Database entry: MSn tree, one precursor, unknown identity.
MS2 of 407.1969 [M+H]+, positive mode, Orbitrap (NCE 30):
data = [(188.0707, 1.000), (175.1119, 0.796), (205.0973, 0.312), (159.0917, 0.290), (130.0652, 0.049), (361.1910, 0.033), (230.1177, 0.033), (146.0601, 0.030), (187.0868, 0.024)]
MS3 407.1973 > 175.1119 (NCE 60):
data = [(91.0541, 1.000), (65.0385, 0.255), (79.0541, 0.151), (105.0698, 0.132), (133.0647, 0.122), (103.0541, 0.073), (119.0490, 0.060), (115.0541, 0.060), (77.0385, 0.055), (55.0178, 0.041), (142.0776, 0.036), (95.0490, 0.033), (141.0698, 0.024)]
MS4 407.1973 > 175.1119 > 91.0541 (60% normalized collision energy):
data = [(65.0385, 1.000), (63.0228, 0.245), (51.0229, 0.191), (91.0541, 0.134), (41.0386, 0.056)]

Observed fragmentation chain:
C24H27N2O4+ -(C12H12N2O3)-> C12H15O+ -(C5H8O)-> C7H7+
Chemical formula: C24H26N2O4
Please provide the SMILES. CC1(C)CCc2cc(CC(=O)NC(Cc3c[nH]c4ccccc34)C(=O)O)ccc2O1
